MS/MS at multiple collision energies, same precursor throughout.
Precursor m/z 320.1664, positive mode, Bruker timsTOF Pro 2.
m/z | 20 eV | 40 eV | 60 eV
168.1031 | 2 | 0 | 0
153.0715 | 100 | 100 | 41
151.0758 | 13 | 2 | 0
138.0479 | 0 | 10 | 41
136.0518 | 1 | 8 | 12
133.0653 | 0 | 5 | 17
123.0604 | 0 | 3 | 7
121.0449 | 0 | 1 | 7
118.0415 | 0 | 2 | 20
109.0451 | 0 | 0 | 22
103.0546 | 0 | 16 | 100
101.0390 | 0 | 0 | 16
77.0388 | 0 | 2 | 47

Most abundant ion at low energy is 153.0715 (C9H10FO+); at high energy it is 103.0546 (C8H7+).
Precursor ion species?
[M+H]+
Peak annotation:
153.0715 C9H10FO+, 151.0758 C9H11O2+, 138.0479 C8H7FO+, 136.0518 C8H8O2+, 133.0653 C9H9O+, 118.0415 C8H6O+, 109.0451 C7H6F+, 103.0546 C8H7+
Determine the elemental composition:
C18H22FNO3
Proposed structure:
COc1ccc(C(C)NCc2cccc(OC)c2OC)c(F)c1
